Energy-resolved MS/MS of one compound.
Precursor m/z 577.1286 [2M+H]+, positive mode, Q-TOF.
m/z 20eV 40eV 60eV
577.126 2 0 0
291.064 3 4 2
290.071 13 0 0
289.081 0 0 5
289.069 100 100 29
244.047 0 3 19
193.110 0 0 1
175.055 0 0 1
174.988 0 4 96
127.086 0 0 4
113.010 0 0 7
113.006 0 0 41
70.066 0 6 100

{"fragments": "244.047 C10H14NO2S2+; 174.988 C6H7O2S2+; 70.066 C4H8N+", "formula": "C11H16N2O3S2", "smiles": "c1cc(CNC(=O)C2CCCN2)sc1S(C)(=O)=O"}
